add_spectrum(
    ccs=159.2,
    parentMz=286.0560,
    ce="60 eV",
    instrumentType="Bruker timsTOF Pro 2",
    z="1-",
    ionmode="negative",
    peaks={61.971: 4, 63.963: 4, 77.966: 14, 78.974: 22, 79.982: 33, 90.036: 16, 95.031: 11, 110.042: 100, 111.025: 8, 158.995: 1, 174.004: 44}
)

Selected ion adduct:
[M-H]-
Calc. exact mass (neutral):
287.0628
m/z 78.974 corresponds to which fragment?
HNO2S-
Neutral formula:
C12H14FNO4S
Q: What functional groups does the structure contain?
carboxylic acid; sulfonamide; benzene ring; aryl fluoride
Candidate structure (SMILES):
O=C(O)C1CCC(NS(=O)(=O)c2ccc(F)cc2)C1
